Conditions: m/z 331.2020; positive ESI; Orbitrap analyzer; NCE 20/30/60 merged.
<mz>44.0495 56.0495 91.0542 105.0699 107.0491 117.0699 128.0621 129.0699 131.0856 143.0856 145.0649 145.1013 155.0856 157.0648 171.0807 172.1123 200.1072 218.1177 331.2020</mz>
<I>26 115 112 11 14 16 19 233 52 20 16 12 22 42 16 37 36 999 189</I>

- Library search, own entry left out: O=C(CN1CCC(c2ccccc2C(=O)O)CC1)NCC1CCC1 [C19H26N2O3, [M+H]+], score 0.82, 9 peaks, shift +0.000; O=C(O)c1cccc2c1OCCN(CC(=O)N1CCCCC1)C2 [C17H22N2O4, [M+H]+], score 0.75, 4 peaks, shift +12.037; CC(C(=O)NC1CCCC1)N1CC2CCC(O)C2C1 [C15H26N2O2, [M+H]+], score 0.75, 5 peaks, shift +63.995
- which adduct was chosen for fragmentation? [M+H]+
- Give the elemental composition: C19H26N2O3
- Note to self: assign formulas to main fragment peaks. 218.1177 C13H16NO2+; 131.0856 C10H11+; 129.0699 C10H9+; 91.0542 C7H7+; 56.0495 C3H6N+
- Proposed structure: CC(C(=O)NC1CCCC1)N1CC(C(=O)O)C(c2ccccc2)C1
